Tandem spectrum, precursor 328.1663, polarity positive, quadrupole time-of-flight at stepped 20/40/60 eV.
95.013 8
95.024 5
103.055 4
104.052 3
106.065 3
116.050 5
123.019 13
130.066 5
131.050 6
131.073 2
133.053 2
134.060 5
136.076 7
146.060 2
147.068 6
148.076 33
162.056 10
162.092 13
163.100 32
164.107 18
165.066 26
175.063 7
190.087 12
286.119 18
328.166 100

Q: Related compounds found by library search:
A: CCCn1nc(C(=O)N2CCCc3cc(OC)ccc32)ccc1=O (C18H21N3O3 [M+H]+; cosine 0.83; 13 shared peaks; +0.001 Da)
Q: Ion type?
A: [M+H]+
Q: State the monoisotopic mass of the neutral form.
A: 327.1583
Q: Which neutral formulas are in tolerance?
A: C15H22FN3O4 (-1.3 ppm), C18H21N3O3 (+2.2 ppm), C16H18FN7 (-5.3 ppm); 36 CHNOPSFCl formulas within 10 ppm
Q: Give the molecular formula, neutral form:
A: C18H21N3O3
Q: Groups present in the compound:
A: amide; methoxy; benzene ring
Q: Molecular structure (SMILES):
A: CCCn1nc(C(=O)N2CCCc3cccc(OC)c32)ccc1=O
Q: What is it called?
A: 6-(8-methoxy-1,2,3,4-tetrahydroquinoline-1-carbonyl)-2-propyl-2,3-dihydropyridazin-3-one
